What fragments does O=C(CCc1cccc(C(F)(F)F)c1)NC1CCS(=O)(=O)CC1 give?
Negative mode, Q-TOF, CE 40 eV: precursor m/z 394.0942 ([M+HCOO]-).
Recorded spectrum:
63.962 / 5 <O2S->
64.971 / 6 <HO2S->
171.042 / 7 <C9H6F3->
199.038 / 22 <C10H6F3O->
216.065 / 14 <C10H9F3NO->
256.096 / 7 <C13H13F3NO->
284.128 / 36 <C15H17F3NO->
348.090 / 100 <C15H17F3NO3S->
